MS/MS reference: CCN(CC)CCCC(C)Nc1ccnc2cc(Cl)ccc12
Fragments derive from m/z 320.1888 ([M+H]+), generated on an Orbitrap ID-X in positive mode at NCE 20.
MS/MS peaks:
High (above 30% of base peak): 142.159 [C9H20N+],247.099 [C14H16ClN2+],320.188 [C18H27ClN3+]
Low (below 5%): 164.026 [C9H7ClN+]
